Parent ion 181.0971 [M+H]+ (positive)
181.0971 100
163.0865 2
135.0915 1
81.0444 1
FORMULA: C9H12N2O2
RDBE: 5
SMILES: C1Cn2cncc2CC1CC(=O)O
INSTRUMENT: Orbitrap ID-X
COLLISION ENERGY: NCE 20%
